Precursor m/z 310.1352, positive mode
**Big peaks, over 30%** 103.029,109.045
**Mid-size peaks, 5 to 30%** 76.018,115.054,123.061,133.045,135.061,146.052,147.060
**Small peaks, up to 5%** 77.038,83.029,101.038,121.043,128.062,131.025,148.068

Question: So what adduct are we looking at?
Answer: [M+H]+
Question: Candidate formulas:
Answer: C18H16FN3O (+0.6 ppm), C18H19N3S (-6.6 ppm), C12H18F3N3O3 (-6.8 ppm), C12H21ClFN3O3 (+7.7 ppm), C13H22F2NO3P (-8.5 ppm); 33 CHNOPSFCl formulas within 10 ppm
Question: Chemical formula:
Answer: C18H16FN3O
Question: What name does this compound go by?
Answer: 6-[2-(3-fluorophenyl)-3-methylpyrrolidine-1-carbonyl]pyridine-3-carbonitrile
Question: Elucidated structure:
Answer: CC1CCN(C(=O)c2ccc(C#N)cn2)C1c1cccc(F)c1
Question: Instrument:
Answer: Bruker timsTOF Pro 2
Question: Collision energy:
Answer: 60 eV
Question: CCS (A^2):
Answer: 172.1
